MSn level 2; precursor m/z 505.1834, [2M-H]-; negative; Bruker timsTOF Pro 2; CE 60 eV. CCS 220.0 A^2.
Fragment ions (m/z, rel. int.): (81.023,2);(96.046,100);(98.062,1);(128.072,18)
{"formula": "C12H15NO5", "name": "5-{[2-(oxolan-3-yl)acetamido]methyl}furan-2-carboxylic acid", "smiles": "O=C(CC1CCOC1)NCc1ccc(C(=O)O)o1"}
